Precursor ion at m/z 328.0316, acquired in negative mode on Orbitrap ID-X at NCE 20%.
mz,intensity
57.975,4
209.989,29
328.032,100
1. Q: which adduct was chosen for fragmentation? [M-H]-
2. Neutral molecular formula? C16H12ClN3OS
3. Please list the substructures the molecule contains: amide; benzene ring; aryl chloride
4. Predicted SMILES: O=C(Cc1ccccc1)Nc1nnc(-c2ccccc2Cl)s1
